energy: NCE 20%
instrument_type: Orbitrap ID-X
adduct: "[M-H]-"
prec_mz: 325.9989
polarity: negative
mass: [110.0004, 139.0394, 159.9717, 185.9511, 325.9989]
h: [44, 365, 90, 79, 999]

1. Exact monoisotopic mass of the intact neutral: 327.0065
2. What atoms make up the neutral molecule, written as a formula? C14H11Cl2NO4
3. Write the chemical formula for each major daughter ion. 185.9511 C7H2Cl2NO-, 139.0394 C7H7O3-
4. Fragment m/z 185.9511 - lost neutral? C7H8O3
5. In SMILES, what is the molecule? CCOc1coc(C(=O)Nc2ccc(Cl)c(Cl)c2)cc1=O
